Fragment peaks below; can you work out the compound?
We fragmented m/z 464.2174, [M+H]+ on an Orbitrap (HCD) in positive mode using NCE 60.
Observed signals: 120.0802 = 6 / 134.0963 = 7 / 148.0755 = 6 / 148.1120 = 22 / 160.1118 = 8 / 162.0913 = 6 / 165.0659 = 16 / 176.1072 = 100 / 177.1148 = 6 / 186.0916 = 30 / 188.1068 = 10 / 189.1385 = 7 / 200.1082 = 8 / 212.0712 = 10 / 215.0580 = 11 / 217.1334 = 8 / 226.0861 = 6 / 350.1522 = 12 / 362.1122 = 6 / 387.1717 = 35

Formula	C26H29N3O5
Smiles	CC1(C)C=Cc2c(ccc3c2[N+]([O-])=C2C3(O)CC34NC(=O)C5(CCCN5C3=O)CC4C2(C)C)O1
Name	(-)-Notoamide U
